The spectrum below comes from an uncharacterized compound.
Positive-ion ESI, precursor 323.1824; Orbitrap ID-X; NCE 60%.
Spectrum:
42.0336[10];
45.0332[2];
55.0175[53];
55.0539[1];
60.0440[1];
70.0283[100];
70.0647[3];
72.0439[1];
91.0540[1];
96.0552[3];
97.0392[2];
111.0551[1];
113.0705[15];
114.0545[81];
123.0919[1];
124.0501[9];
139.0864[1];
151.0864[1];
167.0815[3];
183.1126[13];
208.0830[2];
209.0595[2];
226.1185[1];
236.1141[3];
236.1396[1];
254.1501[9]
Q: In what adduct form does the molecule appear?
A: [M+H]+
Q: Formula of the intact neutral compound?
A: C14H22N6O3
Q: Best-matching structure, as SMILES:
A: n1cnn(CCC(=O)N2CCN(C(=O)N3CCOCC3)CC2)c1
